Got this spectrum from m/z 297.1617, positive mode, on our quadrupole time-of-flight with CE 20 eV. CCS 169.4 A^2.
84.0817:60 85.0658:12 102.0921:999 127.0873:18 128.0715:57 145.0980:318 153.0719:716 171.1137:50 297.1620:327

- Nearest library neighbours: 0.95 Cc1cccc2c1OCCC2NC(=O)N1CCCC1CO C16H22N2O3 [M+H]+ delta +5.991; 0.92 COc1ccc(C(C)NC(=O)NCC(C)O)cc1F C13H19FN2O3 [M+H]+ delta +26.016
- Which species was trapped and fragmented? [M+H]+
- Molecular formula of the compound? C15H21FN2O3
- Propose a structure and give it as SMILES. COc1cccc(F)c1C(C)NC(=O)N1CCCC1CO
